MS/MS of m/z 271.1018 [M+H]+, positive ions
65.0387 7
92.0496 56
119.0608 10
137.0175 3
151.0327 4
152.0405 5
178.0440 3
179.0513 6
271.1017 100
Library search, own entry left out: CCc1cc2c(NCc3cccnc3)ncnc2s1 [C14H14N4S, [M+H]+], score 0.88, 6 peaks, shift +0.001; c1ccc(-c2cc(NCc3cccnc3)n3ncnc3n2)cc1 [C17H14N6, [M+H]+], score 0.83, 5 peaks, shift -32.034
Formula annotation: C14H14N4S
Peak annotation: 179.0513 C8H9N3S+, 178.0440 C8H8N3S+, 151.0327 C7H7N2S+, 92.0496 C6H6N+
Proposed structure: Cc1sc2ncnc(NCc3cccnc3)c2c1C
Putative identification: 5,6-dimethyl-N-[(pyridin-3-yl)methyl]thieno[2,3-d]pyrimidin-4-amine
Instrument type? Bruker timsTOF Pro 2
Which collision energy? stepped 20/40/60 eV
Collision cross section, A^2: 162.7
